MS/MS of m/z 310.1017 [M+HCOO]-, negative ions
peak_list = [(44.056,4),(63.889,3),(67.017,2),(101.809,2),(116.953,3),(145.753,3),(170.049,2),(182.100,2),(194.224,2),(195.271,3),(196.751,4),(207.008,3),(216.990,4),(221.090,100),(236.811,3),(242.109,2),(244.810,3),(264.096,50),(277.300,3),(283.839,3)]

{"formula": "C10H14F3N3O2", "fragments": "264.096 C10H13F3N3O2-; 221.090 C9H12F3N2O-", "rdbe": "4", "smiles": "NC(=O)NC1(C(=O)NC2CC(C(F)(F)F)C2)CC1", "instrument": "Bruker timsTOF Pro 2", "collision_energy": "20/40/60 eV combined", "ccs": "240.3"}
